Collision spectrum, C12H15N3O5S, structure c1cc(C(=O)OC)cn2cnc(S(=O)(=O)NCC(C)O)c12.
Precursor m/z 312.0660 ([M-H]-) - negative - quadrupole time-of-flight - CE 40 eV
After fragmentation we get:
67.031=120,
77.967=96,
89.027=72,
103.031=937,
115.031=137,
116.039=999,
117.045=540,
117.051=103,
124.042=64,
130.040=47,
143.023=39,
145.040=158,
145.043=45,
147.019=682,
148.039=233,
162.043=379,
175.052=993,
239.009=38,
239.015=70,
254.024=893
